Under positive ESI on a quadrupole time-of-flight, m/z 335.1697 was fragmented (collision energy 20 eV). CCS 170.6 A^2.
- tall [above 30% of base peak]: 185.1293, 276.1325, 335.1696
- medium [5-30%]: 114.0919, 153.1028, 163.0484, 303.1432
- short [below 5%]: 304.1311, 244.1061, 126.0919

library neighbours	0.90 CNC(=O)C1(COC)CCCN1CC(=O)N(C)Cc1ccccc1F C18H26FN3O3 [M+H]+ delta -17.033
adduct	[M+H]+
formula	C14H21F3N4O2
fragments	276.1325 C12H17F3N3O+; 185.1293 C9H17N2O2+; 114.0919 C6H12NO+
groups	amide; methoxy; tertiary amine; pyrrolidine; imidazole; trifluoromethyl
smiles	CNC(=O)C1(COC)CCCN1Cc1nccn1CC(F)(F)F
